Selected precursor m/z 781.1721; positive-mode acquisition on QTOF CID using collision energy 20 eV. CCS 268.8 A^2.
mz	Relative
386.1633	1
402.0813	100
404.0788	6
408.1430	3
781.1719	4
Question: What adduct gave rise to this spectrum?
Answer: [2M+Na]+
Question: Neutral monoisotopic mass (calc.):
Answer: 379.0912
Question: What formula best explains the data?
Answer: C18H21NO4S2
Question: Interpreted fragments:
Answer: 402.0813 C18H21NNaO4S2+
